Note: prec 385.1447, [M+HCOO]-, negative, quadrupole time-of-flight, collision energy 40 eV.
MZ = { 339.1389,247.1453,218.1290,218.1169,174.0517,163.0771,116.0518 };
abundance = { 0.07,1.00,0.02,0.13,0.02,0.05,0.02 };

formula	C16H24N2O4S
name	N-[1-(ethanesulfonyl)piperidin-4-yl]-3-methoxy-4-methylbenzamide
smiles	CCS(=O)(=O)N1CCC(NC(=O)c2ccc(C)c(OC)c2)CC1
